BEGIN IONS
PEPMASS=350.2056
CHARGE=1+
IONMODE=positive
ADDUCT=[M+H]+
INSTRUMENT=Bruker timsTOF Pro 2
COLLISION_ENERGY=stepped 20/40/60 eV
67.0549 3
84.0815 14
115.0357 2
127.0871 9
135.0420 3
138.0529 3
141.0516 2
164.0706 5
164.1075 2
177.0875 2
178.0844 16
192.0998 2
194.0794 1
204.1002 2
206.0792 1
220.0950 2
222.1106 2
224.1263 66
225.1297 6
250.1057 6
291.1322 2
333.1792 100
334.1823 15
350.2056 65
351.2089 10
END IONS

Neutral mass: 349.1977. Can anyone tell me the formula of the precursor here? C16H27F3N3O2+. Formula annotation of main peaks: 333.1792 C16H24F3N2O2+; 250.1057 C11H15F3NO2+; 224.1263 C10H17F3NO+; 178.0844 C8H11F3N+; 164.0706 C9H10NO2+; 127.0871 C6H11N2O+; 84.0815 C5H10N+; 67.0549 C5H7+. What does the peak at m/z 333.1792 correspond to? C16H24F3N2O2+. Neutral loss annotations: H3N (ammonia) to 333.1792. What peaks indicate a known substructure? 84.0815 = tetrahydropyridinium (piperidine type). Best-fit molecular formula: C16H26F3N3O2. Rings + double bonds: 4. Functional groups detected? primary amine, urea, piperidine, trifluoromethyl. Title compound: N-(2-amino-1-cyclopropylethyl)-5-(trifluoromethyl)-9-oxa-2-azaspiro[5.5]undecane-2-carboxamide. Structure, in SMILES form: NCC(NC(=O)N1CCC(C(F)(F)F)C2(CCOCC2)C1)C1CC1.
